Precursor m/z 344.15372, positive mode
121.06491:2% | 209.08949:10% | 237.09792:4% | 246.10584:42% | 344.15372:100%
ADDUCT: [M+H]+
FORMULA: C17H21N5OS
SMILES: CCc1nc(C2CCCCN2c2ncnc3sc(C)c(C)c23)no1
INSTRUMENT: Orbitrap ID-X
COLLISION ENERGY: 20% (normalized)
